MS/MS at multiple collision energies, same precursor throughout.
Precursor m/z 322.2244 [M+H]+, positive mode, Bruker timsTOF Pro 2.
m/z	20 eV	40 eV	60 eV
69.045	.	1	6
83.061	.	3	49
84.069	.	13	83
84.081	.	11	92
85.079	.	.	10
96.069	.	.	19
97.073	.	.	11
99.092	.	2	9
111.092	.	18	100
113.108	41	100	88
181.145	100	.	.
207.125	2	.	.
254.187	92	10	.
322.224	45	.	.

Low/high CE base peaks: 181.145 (C9H17N4+) / 111.092 (C6H11N2+).
Which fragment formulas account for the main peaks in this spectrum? 254.187 C13H24N3O2+, 181.145 C9H17N4+, 113.108 C6H13N2+, 111.092 C6H11N2+, 96.069 C5H8N2+, 84.081 C5H10N+, 84.069 C4H8N2+, 83.061 C4H7N2+. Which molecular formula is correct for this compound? C16H27N5O2. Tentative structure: CCN1CCN(C(=O)NCC2CCCCO2)CC1c1ncc[nH]1. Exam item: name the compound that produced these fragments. 4-ethyl-3-(1H-imidazol-2-yl)-N-[(oxan-2-yl)methyl]piperazine-1-carboxamide.
